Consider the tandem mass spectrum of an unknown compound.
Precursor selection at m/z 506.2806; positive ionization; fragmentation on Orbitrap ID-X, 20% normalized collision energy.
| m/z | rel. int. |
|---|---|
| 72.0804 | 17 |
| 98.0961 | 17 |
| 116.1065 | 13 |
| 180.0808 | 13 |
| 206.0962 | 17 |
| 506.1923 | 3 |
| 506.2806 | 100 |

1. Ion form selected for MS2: [M+H]+
2. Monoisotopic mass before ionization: 505.2729
3. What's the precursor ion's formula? C33H36N3O2+
4. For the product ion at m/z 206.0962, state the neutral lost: C18H24N2O2
5. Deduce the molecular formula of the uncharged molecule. C33H35N3O2
6. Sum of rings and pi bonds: 18
7. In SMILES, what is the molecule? CC(C)NCC(O)COC(Cn1c2ccccc2c2ccccc21)Cn1c2ccccc2c2ccccc21
